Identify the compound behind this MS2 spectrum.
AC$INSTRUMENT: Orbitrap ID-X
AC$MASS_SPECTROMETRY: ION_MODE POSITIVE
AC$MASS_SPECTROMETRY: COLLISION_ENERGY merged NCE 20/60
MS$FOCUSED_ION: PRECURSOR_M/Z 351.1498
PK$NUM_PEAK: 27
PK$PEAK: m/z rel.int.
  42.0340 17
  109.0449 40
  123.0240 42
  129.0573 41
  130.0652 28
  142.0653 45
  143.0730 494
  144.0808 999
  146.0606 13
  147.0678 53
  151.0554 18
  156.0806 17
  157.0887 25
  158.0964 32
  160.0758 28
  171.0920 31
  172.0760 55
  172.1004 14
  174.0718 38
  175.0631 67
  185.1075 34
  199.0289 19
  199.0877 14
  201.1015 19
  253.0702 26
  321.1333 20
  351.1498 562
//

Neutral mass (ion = [M+H]+): 351.1498 - 1.0073 = 350.1425 Da.
34 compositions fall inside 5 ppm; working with C21H19FN2O2 (-1.5 ppm; RDBE 13).
Fragment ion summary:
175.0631 C10H9NO2+, loss of C11H11FN
172.0760 C11H10NO+, loss of C10H10FNO
147.0678 C9H9NO+, loss of C12H11FNO
144.0808 C10H10N+, loss of C11H10FNO2
143.0730 C10H9N+, loss of C11H11FNO2
142.0653 C10H8N+, loss of C11H12FNO2
123.0240 C7H4FO+, loss of C14H16N2O
For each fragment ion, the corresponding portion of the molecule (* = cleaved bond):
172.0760 *C(=O)c1cc(C)nc2ccccc12
144.0808 *c1cc(C)nc2ccccc12
143.0730 *c1cc(C)nc2ccccc12
142.0653 *c1cc(C)nc2ccccc12
Spectrum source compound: Cc1cc(C(=O)N2CCC(O)(c3ccc(F)cc3)C2)c2ccccc2n1, C21H19FN2O2.
